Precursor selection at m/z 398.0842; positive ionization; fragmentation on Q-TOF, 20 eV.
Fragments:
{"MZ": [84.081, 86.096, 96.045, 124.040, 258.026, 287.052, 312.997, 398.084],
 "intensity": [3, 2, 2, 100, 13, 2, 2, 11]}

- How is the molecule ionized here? [M+H]+
- Candidate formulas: C15H19Cl2F2N3O3 (-0.6 ppm), C16H19N3O5S2 (+0.8 ppm), C11H26Cl2N3O4PS (+2.7 ppm), C10H20N7O4PS2 (+3.4 ppm), C10H15F4N3O9 (+6.2 ppm); 189 CHNOPSFCl formulas within 10 ppm
- Which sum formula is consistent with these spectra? C16H19N3O5S2
- Major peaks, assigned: 258.026 C10H12NO3S2+; 124.040 C6H6NO2+
- Best-matching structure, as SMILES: NC(=O)c1ccc(CNC(=O)c2sccc2S(=O)(=O)N2CCCCC2)o1
